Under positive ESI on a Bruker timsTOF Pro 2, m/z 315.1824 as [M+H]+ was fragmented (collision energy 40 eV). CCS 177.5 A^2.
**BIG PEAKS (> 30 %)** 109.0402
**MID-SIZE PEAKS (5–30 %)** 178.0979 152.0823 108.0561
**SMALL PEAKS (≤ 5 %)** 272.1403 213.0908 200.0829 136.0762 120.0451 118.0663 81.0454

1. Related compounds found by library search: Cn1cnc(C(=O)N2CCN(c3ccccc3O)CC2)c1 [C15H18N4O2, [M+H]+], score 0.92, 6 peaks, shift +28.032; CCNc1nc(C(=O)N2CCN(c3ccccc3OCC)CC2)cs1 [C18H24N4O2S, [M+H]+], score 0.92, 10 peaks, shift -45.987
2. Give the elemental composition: C17H22N4O2
3. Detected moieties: amide, aniline nitrogen, benzene ring, piperazine, imidazole
4. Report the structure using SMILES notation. c1c(C(=O)N2CCN(c3ccccc3OCC)CC2)ncn1C
5. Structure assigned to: 1-(2-ethoxyphenyl)-4-(1-methyl-1H-imidazole-4-carbonyl)piperazine
